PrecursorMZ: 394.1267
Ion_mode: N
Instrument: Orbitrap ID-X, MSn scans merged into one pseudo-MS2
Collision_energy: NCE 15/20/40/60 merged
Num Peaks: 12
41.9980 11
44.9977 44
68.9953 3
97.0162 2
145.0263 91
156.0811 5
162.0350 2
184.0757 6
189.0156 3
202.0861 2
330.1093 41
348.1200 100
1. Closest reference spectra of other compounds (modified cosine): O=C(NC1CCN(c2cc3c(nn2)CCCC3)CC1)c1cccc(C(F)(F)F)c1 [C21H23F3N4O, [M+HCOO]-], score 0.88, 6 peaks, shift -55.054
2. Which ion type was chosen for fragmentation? [M+HCOO]-
3. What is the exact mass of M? 349.1290
4. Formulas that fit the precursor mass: C19H18F3NO2 (-1.3 ppm), C14H21F2N3O3S (+3.8 ppm), C13H23ClF3NO4 (+4.9 ppm); 37 CHNOPSFCl formulas within 5 ppm
5. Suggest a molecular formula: C19H18F3NO2
6. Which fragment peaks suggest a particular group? 41.9980 = cyanate
7. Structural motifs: amide; alcohol; benzene ring; trifluoromethyl
8. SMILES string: c1ccc(C(F)(F)F)c(C(=O)NCC2(O)CCc3ccccc3C2)c1
